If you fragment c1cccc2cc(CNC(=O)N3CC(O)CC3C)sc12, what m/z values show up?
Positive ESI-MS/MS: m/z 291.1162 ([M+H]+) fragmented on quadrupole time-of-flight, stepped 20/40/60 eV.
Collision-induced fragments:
<peaks>
84.081		6.5 [C5H10N+]
86.024		8.8 [C3H4NO2+]
103.055		5.3
110.061		3.6 [C6H8NO+]
115.055		2.9
128.071		86.5 [C6H10NO2+]
147.027		100.0 [C9H7S+]
157.098		7.1 [C7H13N2O2+]
291.117		5.1 [C15H19N2O2S+]
</peaks>
Collision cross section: 169.0
